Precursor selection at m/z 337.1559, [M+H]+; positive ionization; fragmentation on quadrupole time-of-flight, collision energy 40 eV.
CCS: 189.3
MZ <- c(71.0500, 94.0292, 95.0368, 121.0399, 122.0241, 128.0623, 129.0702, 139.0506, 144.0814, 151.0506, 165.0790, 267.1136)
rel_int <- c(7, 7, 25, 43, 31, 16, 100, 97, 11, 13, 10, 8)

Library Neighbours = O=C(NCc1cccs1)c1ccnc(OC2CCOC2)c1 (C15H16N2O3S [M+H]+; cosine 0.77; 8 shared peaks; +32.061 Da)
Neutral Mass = 336.1474
Candidate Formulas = C20H20N2O3 (+3.7 ppm), C15H20F4N2O2 (+7.5 ppm), C25H20O (-8.3 ppm); 51 CHNOPSFCl formulas within 10 ppm
Formula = C20H20N2O3
Fragments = 139.0506 C6H7N2O2+; 129.0702 C10H9+; 121.0399 C6H5N2O+
Name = N-{1H,1aH,6H,6aH-cyclopropa[a]inden-1-yl}-2-(oxolan-3-yloxy)pyridine-4-carboxamide
Smiles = c1c(C(=O)NC2C3Cc4ccccc4C32)ccnc1OC1CCOC1
